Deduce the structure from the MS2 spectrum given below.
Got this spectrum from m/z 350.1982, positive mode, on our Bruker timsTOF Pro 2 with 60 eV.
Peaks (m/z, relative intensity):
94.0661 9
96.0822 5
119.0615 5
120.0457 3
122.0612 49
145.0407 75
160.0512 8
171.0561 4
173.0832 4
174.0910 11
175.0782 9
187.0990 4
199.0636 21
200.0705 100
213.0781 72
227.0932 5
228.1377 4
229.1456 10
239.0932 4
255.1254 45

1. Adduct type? [M+H]+
2. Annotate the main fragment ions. 255.1254 C14H15N4O+; 229.1456 C13H17N4+; 227.0932 C12H11N4O+; 213.0781 C11H9N4O+; 200.0705 C10H8N4O+; 199.0636 C10H7N4O+; 122.0612 C7H8NO+; 94.0661 C6H8N+
3. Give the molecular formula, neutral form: C20H23N5O
4. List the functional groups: amide, benzene ring
5. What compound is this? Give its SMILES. Cc1ccn(C)c1C(=O)Nc1ccc(-c2nnc3n2CCCCC3)cc1
6. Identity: 1,3-dimethyl-N-(4-{5H,6H,7H,8H,9H-[1,2,4]triazolo[4,3-a]azepin-3-yl}phenyl)-1H-pyrrole-2-carboxamide
